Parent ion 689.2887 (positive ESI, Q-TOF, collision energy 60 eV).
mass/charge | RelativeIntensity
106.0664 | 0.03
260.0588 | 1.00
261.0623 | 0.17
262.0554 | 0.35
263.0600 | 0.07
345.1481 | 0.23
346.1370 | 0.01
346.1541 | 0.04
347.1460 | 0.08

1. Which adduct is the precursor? [2M+H]+
2. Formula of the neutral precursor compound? C18H21ClN4O
3. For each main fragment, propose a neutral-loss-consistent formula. 345.1481 C18H22ClN4O+; 260.0588 C13H11ClN3O+
4. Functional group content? amide; pyridine; piperidine; aryl chloride
5. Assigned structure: N(Cc1cncc(C)c1)c1ncc(C(=O)N2CCCCC2)cc1Cl
6. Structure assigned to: 3-chloro-N-[(5-methylpyridin-3-yl)methyl]-5-(piperidine-1-carbonyl)pyridin-2-amine
